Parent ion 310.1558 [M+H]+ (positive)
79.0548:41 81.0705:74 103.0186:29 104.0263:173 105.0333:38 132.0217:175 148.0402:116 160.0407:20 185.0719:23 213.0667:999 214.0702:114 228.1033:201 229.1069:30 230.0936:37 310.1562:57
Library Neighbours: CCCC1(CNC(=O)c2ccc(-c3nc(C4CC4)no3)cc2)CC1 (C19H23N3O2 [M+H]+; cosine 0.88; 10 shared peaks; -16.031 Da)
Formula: C18H19N3O2
Smiles: O=C(c1ccc(-c2nc(C3CC3)no2)cc1)N1CC2CCC1C2
Name: 2-[4-(3-cyclopropyl-1,2,4-oxadiazol-5-yl)benzoyl]-2-azabicyclo[2.2.1]heptane
Instrument: Bruker timsTOF Pro 2
Collision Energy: 40 eV
Ccs: 182.2
